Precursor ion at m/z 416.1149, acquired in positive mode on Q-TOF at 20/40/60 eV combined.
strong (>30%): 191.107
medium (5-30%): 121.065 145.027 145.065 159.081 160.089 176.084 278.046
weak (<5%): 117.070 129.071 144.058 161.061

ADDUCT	[M+H]+
FORMULA	C19H20F3NO4S
SMILES	COc1ccc(C2CCCN2S(=O)(=O)c2ccccc2C(F)(F)F)cc1OC
